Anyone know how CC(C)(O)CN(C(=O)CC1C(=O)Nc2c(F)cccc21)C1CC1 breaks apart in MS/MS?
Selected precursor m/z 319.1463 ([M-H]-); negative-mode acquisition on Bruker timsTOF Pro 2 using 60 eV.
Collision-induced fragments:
mz,intensity
162.0363,26
146.0409,2
142.0286,4
134.0413,100
114.0357,3
114.0337,13
CCS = 171.6
